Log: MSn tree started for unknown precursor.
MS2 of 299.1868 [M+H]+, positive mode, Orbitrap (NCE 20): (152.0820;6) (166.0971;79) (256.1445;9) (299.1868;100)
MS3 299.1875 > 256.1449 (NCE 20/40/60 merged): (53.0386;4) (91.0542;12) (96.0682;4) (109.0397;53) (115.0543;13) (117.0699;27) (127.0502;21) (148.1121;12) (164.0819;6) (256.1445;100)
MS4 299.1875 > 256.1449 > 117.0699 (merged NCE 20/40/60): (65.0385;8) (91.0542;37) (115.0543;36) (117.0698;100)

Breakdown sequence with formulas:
C17H23N4O+ -(C2H5N)-> C15H18N3O+ -(C6H9N3O)-> C9H9+
FORMULA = C17H22N4O
SMILES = Cc1cc(C(=O)N2CCN(C)C(Cc3ccccc3)C2)n[nH]1
NAME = 2-benzyl-1-methyl-4-(3-methyl-1H-pyrazole-5-carbonyl)piperazine
